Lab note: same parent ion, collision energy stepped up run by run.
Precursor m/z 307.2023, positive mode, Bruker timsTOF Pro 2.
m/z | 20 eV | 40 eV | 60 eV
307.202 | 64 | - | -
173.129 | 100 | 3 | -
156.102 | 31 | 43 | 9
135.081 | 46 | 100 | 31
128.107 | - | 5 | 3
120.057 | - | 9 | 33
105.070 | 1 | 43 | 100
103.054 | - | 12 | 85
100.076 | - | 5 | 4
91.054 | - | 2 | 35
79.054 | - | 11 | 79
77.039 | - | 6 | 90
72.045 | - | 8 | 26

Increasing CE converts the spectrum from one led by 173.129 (C8H17N2O2+) to one led by 105.070 (C8H9+).
1. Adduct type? [M+H]+
2. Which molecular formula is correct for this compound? C17H26N2O3
3. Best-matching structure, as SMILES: COc1cccc(C(C)NCC2CCC(C(=O)N(C)C)O2)c1
